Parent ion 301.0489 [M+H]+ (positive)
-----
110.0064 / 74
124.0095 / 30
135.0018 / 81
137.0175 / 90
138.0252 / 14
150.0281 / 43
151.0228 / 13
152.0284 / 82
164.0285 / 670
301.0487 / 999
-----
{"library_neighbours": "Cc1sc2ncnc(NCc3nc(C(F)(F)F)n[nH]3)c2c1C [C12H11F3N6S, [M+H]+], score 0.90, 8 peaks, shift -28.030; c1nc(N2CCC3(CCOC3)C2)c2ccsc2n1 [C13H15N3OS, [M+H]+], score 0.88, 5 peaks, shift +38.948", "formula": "C10H7F3N6S", "fragments": "164.0285 C7H6N3S+; 152.0284 C6H6N3S+; 150.0281 C4H3F3N3+; 137.0175 C6H5N2S+; 135.0018 C6H3N2S+", "smiles": "FC(F)(F)c1n[nH]c(CNc2ncnc3sccc23)n1", "instrument": "Bruker timsTOF Pro 2", "collision_energy": "20/40/60 eV combined", "ccs": "164.6"}
